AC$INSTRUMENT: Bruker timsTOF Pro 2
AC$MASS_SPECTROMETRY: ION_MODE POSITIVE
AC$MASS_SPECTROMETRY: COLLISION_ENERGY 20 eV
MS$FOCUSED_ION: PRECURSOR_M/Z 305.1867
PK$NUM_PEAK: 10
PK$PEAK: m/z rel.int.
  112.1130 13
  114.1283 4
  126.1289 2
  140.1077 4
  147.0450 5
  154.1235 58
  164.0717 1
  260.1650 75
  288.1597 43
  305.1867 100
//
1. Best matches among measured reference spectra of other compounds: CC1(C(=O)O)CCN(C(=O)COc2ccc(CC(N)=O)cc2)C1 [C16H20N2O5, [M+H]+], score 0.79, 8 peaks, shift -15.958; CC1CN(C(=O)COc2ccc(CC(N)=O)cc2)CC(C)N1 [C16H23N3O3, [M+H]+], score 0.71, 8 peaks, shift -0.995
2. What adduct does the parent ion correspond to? [M+H]+
3. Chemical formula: C17H24N2O3
4. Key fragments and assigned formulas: 288.1597 C17H22NO3+, 260.1650 C16H22NO2+, 154.1235 C9H16NO+, 147.0450 C9H7O2+, 112.1130 C7H14N+
5. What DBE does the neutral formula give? 7
6. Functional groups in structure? amide, benzene ring
7. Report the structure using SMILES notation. C1CC(C)CCN(C(=O)COc2ccc(CC(N)=O)cc2)C1
